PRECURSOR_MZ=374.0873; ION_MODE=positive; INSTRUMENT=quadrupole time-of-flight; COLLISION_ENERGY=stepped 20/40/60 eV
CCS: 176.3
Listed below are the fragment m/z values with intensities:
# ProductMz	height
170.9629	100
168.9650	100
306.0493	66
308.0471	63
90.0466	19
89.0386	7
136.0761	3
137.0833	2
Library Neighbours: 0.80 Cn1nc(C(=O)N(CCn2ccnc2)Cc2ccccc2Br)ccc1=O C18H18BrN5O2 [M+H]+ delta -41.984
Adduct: [M+H]+
Formula: C18H20BrN3O
Precursor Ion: C18H21BrN3O+
Smiles: C(Cn1ccnc1)N(Cc1ccccc1Br)C(=O)C1CC=CC1
